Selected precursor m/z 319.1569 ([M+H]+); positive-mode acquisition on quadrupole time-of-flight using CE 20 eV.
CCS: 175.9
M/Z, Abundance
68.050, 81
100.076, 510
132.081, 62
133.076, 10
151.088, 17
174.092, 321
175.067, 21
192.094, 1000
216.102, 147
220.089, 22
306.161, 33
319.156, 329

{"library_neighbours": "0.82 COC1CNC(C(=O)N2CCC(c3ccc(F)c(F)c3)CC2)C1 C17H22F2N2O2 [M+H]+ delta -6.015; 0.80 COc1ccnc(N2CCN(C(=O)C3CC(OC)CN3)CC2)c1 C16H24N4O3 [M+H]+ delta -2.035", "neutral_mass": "318.1492", "formula": "C16H19FN4O2", "fragments": "192.094 C10H11FN3+, 100.076 C5H10NO+, 68.050 C4H6N+", "smiles": "COC1CNC(C(=O)Nc2cnn(-c3ccccc3F)c2C)C1"}
